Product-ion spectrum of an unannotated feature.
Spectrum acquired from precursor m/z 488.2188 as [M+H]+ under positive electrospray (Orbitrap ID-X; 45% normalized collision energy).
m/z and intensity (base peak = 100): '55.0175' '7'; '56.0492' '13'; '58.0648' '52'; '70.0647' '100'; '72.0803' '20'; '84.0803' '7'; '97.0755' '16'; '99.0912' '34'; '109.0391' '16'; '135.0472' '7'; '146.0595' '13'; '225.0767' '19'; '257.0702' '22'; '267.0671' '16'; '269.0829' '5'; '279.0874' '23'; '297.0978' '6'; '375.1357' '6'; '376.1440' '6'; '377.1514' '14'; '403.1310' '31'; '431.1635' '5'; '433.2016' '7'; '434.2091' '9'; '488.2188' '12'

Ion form [M+H]+; neutral M computed as 488.2188 - 1.0073 = 487.2115.
We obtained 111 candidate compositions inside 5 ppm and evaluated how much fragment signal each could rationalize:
C29H25N7O -1.1 ppm, 84%
C19H31FN7O5P +1.4 ppm, 82%
C28H29N3O5 +1.6 ppm, 81%
C16H32F3N9OS2 -1.7 ppm, 88%
C26H26FN7O2 -3.4 ppm, 91%
The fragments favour C26H26FN7O2 (-3.4 ppm; RDBE 17).
Fragment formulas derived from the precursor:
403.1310 C21H16FN6O2+, loss of C5H11N
279.0874 C15H11N4O2+, loss of C11H16FN3
99.0912 C5H11N2+, loss of C21H16FN5O2
70.0647 C4H8N+, loss of C22H19FN6O2
58.0648 C3H8N+, loss of C23H19FN6O2
These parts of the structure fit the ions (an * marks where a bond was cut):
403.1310 *N(*)c1ccc(Nc2nc(Oc3cccc(NC(=O)C=C)c3)c3cc[nH]c3n2)cc1F
279.0874 *c1nc(Oc2cccc(NC(=O)C=C)c2)c2cc[nH]c2n1
99.0912 *N1CCN(C)CC1
Which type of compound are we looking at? Diazinanes / Piperazines
Hit: Avitinib, C26H26FN7O2, C=CC(=O)Nc1cccc(Oc2nc(Nc3ccc(N4CCN(C)CC4)c(F)c3)nc3[nH]ccc23)c1
